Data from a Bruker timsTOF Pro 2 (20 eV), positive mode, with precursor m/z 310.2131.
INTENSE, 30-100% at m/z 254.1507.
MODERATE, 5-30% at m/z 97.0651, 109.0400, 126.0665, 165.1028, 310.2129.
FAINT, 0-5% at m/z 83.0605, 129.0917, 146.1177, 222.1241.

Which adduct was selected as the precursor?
[M+H]+
Losses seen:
C4H8 (butene) to 254.1507
Anyone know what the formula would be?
C16H27N3O3
Identify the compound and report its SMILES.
c1(C(=O)NC2(COC)CCOCC2)cn(C(C)(C)C)nc1C
